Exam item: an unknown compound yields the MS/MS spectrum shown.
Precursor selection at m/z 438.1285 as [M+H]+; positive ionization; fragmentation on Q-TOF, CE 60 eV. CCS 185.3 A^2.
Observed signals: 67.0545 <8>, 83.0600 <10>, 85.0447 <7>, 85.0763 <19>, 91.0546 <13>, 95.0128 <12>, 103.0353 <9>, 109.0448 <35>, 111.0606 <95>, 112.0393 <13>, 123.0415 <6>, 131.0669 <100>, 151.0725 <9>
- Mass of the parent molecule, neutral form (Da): 437.1232
- Calculated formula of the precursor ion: C17H23F3N3O5S+
- Annotate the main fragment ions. 131.0669 C7H9F2+; 111.0606 C7H8F+; 109.0448 C7H6F+; 91.0546 C7H7+; 85.0763 C4H9N2+
- Interpret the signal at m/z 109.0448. C7H6F+
- Assign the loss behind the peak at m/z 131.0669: C10H14FN3O5S
- Give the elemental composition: C17H22F3N3O5S
- What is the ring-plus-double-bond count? 7
- Please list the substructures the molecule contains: amide, sulfonamide, piperazine, furan, trifluoromethyl
- What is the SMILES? NC(=O)c1ccc(S(=O)(=O)N2CCN(C(=O)C3CCCC(C(F)(F)F)C3)CC2)o1
